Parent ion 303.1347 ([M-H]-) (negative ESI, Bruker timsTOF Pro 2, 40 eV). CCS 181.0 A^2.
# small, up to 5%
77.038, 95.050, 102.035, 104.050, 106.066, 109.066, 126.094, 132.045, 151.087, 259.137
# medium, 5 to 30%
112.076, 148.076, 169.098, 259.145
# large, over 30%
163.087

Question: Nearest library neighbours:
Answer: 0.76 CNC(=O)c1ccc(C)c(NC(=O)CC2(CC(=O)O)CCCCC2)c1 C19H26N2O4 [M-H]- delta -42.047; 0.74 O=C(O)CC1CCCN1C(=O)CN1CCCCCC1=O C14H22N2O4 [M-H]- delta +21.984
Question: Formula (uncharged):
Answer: C16H20N2O4
Question: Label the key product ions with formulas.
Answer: 169.098 C8H13N2O2-; 163.087 C9H11N2O-; 112.076 C6H10NO-
Question: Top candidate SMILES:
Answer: O=C(CN1CCCCCC1=O)NCc1cccc(C(=O)O)c1
